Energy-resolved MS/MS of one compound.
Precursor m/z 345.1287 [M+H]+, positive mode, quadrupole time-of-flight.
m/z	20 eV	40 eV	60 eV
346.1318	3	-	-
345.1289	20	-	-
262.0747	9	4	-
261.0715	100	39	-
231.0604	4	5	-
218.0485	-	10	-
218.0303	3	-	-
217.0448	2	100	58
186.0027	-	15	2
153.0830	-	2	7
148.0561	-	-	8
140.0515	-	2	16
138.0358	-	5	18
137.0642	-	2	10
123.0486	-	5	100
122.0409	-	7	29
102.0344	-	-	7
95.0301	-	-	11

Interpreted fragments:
261.0715 C10H14FN2O3S+; 217.0448 C8H10FN2O2S+; 186.0027 C7H5FNO2S+; 122.0409 C7H5FN+; 95.0301 C6H4F+
Formula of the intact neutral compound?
C15H21FN2O4S
Structure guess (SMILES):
CNS(=O)(=O)c1ccc(N2CCOC3(CCCOC3)C2)c(F)c1
Structure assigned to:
4-{1,8-dioxa-4-azaspiro[5.5]undecan-4-yl}-3-fluoro-N-methylbenzene-1-sulfonamide
